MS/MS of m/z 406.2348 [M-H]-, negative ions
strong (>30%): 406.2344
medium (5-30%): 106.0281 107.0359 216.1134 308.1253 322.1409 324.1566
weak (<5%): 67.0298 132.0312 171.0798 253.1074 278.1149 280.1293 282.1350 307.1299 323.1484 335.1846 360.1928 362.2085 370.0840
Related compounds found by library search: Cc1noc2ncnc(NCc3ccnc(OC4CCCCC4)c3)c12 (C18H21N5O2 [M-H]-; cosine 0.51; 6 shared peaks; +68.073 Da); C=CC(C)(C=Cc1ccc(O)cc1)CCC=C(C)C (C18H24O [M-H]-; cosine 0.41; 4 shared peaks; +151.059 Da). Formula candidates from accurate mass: C21H33N3O5 (+0.1 ppm), C19H35F2N3O2S (+0.7 ppm), C22H29N7O (-3.1 ppm), C20H36F2NO3P (+4.9 ppm); 26 CHNOPSFCl formulas within 5 ppm. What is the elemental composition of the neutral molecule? C22H29N7O. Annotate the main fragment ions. 324.1566 C16H18N7O-, 322.1409 C16H16N7O-, 308.1253 C15H14N7O-. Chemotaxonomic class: Oxazinanes / Morpholines. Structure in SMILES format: Cc1cc(N2CCOCC2)ccc1Nc1nc(NC2CCCCC2)c2[nH]cnc2n1. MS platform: Orbitrap ID-X. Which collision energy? stepped or merged NCE 20/60.
